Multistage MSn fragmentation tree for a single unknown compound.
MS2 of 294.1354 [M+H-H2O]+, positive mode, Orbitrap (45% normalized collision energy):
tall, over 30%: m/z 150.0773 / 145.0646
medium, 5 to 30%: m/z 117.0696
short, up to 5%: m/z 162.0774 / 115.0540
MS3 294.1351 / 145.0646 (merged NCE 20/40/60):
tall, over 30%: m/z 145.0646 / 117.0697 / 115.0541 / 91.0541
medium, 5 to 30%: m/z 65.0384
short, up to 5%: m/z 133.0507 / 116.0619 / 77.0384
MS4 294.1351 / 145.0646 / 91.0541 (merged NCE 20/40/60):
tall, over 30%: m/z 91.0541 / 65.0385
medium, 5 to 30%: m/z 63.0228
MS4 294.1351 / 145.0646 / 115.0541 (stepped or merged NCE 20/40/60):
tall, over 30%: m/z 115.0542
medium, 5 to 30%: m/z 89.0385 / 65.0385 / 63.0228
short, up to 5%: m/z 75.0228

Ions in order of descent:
C16H16N5O+, minus C6H7N5 gives C10H9O+, minus C3H2O gives C7H7+
C16H16N5O+, minus C6H7N5 gives C10H9O+, minus CH2O gives C9H7+
{"formula": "C16H17N5O2", "smiles": "Cn1cnc2c(NCC3(O)CCOc4ccccc43)ncnc21"}
